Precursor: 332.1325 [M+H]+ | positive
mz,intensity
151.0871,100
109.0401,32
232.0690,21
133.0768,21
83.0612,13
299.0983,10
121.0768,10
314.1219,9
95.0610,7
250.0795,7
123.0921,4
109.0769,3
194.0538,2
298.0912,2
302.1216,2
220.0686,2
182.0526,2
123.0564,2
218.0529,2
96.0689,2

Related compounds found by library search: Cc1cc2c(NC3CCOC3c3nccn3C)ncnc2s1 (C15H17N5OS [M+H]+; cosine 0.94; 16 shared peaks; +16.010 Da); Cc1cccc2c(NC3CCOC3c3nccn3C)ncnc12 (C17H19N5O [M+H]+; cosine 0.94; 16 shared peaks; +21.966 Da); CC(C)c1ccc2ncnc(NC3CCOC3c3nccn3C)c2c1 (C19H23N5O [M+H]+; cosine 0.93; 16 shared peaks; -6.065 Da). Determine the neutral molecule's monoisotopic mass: 331.1245. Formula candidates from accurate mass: C18H19ClFN3 (+0.2 ppm), C16H15F2N5O (+2.3 ppm), C16H23F2NS2 (+3.7 ppm), C12H26ClNO5S (+9.7 ppm); 52 CHNOPSFCl formulas within 10 ppm. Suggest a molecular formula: C16H15F2N5O. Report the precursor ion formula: C16H16F2N5O+. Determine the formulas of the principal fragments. 314.1219 C16H14F2N5+, 299.0983 C15H11F2N5+, 250.0795 C12H10F2N3O+, 232.0690 C12H8F2N3+, 151.0871 C8H11N2O+, 123.0921 C7H11N2+, 109.0401 C5H5N2O+, 83.0612 C4H7N2+. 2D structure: Cn1ccnc1C1OCCC1Nc1ncnc2cc(F)c(F)cc12. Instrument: Bruker timsTOF Pro 2. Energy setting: 40 eV. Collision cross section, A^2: 172.0.
